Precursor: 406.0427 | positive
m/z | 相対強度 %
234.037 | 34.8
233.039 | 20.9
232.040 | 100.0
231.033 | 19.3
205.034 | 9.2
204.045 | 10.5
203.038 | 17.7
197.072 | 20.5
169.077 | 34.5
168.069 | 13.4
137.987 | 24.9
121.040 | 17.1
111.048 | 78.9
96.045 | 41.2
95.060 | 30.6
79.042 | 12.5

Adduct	[M+H]+
Formula	C18H13ClFN3O3S
Precursor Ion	C18H14ClFN3O3S+
Fragments	203.038 C11H8ClN2+, 121.040 C6H5N2O+, 95.060 C5H7N2+
Smiles	O=C(Nc1cccnc1)c1cc(S(=O)(=O)Nc2ccc(F)cc2)ccc1Cl
Instrument	Bruker timsTOF Pro 2
Collision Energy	60 eV
Ccs	194.6
